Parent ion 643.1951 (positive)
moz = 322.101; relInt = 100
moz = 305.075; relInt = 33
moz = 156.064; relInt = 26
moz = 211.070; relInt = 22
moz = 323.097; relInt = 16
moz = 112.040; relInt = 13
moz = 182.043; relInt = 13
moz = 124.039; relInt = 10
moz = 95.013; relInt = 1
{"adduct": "[2M+H]+", "formula": "C12H14F3N3O4", "smiles": "C1N(C(=O)NCc2ccc(C(N)=O)o2)CC1(OC)C(F)(F)F", "instrument": "Bruker timsTOF Pro 2", "collision_energy": "stepped 20/40/60 eV", "ccs": "222.3"}
